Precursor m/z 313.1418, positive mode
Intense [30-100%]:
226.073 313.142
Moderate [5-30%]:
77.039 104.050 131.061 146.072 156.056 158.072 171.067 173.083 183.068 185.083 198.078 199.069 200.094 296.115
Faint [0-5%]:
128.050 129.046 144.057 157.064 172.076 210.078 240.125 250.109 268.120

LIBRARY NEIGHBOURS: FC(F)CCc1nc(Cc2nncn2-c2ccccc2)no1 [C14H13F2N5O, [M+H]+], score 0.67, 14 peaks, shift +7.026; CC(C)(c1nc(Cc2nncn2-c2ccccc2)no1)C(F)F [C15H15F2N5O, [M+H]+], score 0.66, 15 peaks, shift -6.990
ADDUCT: [M+H]+
CANDIDATE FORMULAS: C15H16N6O2 (+3.4 ppm), C13H26FO3PS (+6.7 ppm), C12H17F5N4 (-9.0 ppm), C17H25ClOS (+9.8 ppm); 42 CHNOPSFCl formulas within 10 ppm
FORMULA: C15H16N6O2
NEUTRAL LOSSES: H3N (ammonia) to 296.115
DIAGNOSTIC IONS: 77.039 = phenyl
RDBE: 11
SMILES: CC(C)(C(N)=O)c1nc(Cc2nncn2-c2ccccc2)no1
INSTRUMENT: Bruker timsTOF Pro 2
COLLISION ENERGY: 20/40/60 eV combined
CCS: 172.7
